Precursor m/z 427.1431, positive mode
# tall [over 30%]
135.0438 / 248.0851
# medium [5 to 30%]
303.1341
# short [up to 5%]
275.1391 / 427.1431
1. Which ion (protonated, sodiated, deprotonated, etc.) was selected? [M+H]+
2. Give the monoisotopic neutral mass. 426.1362
3. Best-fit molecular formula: C21H22N4O4S
4. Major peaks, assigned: 248.0851 C12H14N3OS+, 135.0438 C8H7O2+
5. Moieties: amide, tertiary amine, benzene ring, piperidine, thiophene
6. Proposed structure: O=C(CN1CCC(c2nc(-c3cccs3)no2)CC1)NCc1ccc2c(c1)OCO2
7. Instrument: Orbitrap ID-X
8. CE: 30% (normalized)
